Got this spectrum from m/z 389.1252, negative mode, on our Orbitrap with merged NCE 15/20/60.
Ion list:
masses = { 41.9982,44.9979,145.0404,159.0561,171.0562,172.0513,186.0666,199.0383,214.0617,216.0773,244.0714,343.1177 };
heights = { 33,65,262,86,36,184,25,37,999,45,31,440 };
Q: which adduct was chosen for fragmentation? [M+HCOO]-
Determine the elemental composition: C20H16N4O2
Functional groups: lactam; benzene ring; indole; pyrimidine
What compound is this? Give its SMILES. O=C1NCc2nc3ccccc3c(=O)n2C1Cc1c[nH]c2ccccc12
Exam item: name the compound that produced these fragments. Glyantrypine
